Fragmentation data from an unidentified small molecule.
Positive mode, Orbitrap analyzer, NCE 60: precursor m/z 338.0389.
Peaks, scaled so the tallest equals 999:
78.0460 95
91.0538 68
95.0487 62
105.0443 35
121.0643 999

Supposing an [M+H]+ ion, M works out to 338.0389 - 1.0073 = 337.0316 Da.
Allowing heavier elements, C15H16BrNO3 fits at +0.8 ppm (RDBE 8).
Proposed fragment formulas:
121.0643 C8H9O+, loss of C7H8BrNO2; methoxybenzyl
95.0487 C6H7O+, loss of C9H10BrNO2
91.0538 C7H7+, loss of C8H10BrNO3; benzyl/tropylium
78.0460 C6H6+, loss of C9H11BrNO3
Fragments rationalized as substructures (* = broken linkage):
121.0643 *Cc1ccc(OC)cc1
95.0487 *Oc1ccc(*)cc1
91.0538 *Cc1ccc(*)cc1
78.0460 *c1ccc(*)cc1
Compound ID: 5-bromo-4-ethoxy-2-((4-methoxybenzyl)oxy)pyridine; molecular formula C15H16BrNO3; SMILES CCOc1cc(OCc2ccc(OC)cc2)ncc1Br
